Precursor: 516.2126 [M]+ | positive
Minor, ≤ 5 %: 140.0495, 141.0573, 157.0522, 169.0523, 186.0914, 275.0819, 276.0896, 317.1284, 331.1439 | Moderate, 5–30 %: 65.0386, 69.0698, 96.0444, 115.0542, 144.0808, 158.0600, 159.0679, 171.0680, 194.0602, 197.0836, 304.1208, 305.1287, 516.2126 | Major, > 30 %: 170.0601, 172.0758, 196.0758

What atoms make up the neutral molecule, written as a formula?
C29H30N3O6+
What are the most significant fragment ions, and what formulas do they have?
197.0836 C13H11NO+; 196.0758 C13H10NO+; 172.0758 C11H10NO+; 170.0601 C11H8NO+; 115.0542 C9H7+
Deduced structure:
CCN1C(=CC=Cc2oc3ccccc3[n+]2CCCCCC(=O)ON2C(=O)CCC2=O)Oc2ccccc21
Any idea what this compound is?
CY2-SE
Which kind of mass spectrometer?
Orbitrap ID-X, MSn scans merged into one pseudo-MS2
Energy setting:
NCE 20/40/60 merged
